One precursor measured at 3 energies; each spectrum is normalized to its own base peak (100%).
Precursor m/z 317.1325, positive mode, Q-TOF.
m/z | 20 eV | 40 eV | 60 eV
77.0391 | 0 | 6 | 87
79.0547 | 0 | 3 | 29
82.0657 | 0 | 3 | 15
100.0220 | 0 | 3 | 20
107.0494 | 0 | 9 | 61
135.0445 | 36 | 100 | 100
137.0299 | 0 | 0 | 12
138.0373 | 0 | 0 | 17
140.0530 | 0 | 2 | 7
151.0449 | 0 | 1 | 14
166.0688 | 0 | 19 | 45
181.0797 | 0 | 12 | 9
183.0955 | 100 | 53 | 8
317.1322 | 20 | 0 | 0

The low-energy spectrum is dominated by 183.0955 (C9H15N2S+), the high-energy spectrum by 135.0445 (C8H7O2+).
{"adduct": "[M+H]+", "formula": "C17H20N2O2S", "smiles": "Cc1ccc(C(=O)N2CCC(c3ncc(C)s3)CC2)c(O)c1", "name": "5-methyl-2-[4-(5-methyl-1,3-thiazol-2-yl)piperidine-1-carbonyl]phenol"}
